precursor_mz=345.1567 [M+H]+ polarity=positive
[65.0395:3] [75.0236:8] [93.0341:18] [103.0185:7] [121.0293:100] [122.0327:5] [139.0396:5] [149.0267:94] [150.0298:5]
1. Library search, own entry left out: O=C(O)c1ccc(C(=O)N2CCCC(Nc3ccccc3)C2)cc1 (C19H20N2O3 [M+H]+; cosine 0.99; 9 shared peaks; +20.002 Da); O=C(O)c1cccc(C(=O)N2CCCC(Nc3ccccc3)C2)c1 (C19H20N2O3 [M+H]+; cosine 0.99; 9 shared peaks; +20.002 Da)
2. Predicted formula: C17H20N4O4
3. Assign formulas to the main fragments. 121.0293 C7H5O2+, 103.0185 C7H3O+, 93.0341 C6H5O+, 75.0236 C6H3+, 65.0395 C5H5+
4. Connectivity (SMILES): CCn1c(C2CCN(C(=O)c3ccc(C(=O)O)cc3)CC2)n[nH]c1=O
5. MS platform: Bruker timsTOF Pro 2
6. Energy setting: 60 eV
7. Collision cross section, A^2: 189.2
